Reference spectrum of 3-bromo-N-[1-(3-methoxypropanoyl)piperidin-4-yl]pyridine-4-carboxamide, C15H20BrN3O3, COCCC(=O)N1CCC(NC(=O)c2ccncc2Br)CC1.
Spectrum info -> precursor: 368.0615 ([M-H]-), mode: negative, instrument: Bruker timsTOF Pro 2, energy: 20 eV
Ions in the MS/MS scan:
major (> 30 %): 78.9196, 368.0612, 155.9455
moderate (5–30 %): 336.0363, 282.0257
